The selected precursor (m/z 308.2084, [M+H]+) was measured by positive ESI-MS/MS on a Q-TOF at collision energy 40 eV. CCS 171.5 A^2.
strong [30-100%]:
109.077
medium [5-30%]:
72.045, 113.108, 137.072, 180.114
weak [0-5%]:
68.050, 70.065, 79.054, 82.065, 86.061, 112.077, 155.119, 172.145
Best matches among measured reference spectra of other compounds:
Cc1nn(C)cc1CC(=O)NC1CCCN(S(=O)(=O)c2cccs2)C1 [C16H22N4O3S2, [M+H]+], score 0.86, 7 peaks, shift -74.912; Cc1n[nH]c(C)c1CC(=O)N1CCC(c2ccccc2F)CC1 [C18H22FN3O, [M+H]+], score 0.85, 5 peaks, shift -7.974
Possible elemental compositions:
C15H25N5O2 (+1.0 ppm), C15H33NOS2 (+2.5 ppm), C13H30N3O3P (-4.4 ppm), C14H30ClN3O2 (-5.0 ppm); 9 CHNOPSFCl formulas within 10 ppm
Anyone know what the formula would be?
C15H25N5O2
Structure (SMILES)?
CC(=O)N1CCN(CCNC(=O)Cn2nc(C)cc2C)CC1
